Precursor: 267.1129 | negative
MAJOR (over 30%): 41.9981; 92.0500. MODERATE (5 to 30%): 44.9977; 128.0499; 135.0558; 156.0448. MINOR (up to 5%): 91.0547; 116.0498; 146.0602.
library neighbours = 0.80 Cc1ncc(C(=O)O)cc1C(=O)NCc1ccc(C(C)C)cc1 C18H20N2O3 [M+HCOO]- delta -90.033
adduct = [M-H]-
formula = C16H16N2O2
smiles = Cc1ccc(C(=O)NC2c3ccccc3CC2O)cn1
instrument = Orbitrap ID-X
collision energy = NCE 60
